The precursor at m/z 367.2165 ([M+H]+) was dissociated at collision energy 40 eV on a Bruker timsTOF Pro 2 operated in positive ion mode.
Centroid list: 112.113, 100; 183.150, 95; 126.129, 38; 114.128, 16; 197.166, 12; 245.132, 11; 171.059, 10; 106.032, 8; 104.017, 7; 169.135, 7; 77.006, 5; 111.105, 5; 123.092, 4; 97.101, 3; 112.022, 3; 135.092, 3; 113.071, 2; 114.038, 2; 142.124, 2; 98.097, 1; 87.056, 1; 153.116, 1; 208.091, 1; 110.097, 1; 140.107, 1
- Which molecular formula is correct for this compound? C18H30N4O2S
- Any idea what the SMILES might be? CCn1cc(C2CS(=O)CCN2CC(=O)N2C(C)CCCC2C)cn1
- What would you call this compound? 4-[2-(2,6-dimethylpiperidin-1-yl)-2-oxoethyl]-3-(1-ethyl-1H-pyrazol-4-yl)-1lambda4-thiomorpholin-1-one
